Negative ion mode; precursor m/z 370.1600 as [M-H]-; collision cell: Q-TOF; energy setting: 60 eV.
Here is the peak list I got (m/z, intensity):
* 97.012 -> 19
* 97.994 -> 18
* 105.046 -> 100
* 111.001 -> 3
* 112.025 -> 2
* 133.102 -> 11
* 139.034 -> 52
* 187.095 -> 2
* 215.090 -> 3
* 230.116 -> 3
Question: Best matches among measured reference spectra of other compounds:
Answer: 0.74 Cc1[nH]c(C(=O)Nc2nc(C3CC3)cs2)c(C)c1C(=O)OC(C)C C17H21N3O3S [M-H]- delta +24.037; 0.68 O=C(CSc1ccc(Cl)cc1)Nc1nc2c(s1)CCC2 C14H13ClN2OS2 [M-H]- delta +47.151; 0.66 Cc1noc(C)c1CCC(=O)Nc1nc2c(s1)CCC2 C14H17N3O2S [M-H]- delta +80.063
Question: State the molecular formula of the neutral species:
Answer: C20H25N3O2S
Question: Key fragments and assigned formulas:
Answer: 139.034 C6H7N2S-, 133.102 C10H13-, 111.001 C4H3N2S-, 97.994 C3H2N2S-
Question: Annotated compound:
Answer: 2-[(4-tert-butylphenyl)formamido]-N-(4-cyclopropyl-1,3-thiazol-2-yl)propanamide
Question: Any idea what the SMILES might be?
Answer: O=C(NC(C)C(=O)Nc1nc(C2CC2)cs1)c1ccc(C(C)(C)C)cc1
